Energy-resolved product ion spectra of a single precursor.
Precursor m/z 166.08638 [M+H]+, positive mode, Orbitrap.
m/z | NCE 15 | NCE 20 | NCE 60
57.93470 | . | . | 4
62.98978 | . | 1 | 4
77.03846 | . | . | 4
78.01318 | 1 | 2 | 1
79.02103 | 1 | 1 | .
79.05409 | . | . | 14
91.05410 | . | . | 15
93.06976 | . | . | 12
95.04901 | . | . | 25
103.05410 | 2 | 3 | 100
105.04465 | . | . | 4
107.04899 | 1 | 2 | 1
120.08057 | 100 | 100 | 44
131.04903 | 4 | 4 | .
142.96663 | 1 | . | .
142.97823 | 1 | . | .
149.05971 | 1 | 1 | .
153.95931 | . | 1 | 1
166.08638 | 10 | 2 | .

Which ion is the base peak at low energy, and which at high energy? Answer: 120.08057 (C8H10N+) and 103.05410 (C8H7+), respectively.
Fragments	120.08057 C8H10N+; 103.05410 C8H7+; 93.06976 C7H9+; 91.05410 C7H7+; 79.05409 C6H7+
Formula	C9H11NO2
Smiles	c1ccc(CC(N)C(=O)O)cc1
Name	phenylalanine
